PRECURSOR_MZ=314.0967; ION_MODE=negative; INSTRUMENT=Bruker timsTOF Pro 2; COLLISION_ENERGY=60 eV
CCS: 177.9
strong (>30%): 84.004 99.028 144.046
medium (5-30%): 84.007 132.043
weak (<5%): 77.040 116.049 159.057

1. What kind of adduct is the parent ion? [M-H]-
2. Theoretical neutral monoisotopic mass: 315.1041
3. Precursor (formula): C16H16N3O2S-
4. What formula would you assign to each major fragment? 144.046 C9H6NO-; 84.007 C3H2NO2-
5. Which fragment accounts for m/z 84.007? C3H2NO2-
6. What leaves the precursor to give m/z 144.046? C7H10N2OS
7. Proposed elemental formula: C16H17N3O2S
8. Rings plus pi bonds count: 10
9. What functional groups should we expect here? amide; lactam; benzene ring; thiazole
10. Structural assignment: CC(C)c1ncsc1C(=O)NC1Cc2ccccc2NC1=O
